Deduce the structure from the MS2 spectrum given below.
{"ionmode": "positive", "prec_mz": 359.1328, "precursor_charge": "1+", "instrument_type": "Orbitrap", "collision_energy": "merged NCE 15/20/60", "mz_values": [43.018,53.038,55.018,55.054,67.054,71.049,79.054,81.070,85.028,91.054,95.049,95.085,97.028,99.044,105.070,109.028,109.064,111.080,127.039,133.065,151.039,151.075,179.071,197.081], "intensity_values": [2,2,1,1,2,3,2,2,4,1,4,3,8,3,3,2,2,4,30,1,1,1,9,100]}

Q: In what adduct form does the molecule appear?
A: [M+H]+
Q: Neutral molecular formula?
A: C16H22O9
Q: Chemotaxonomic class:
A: Organooxygen compounds / Carbohydrates and carbohydrate conjugates
Q: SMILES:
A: C1(OC2OC(CO)C(O)C(O)C2O)OC=C2C(=O)OCCC2C1C=C
Q: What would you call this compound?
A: Sweroside
Q: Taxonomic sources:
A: Swertia japonica, Lonicera japonica, Gentiana lutea and others
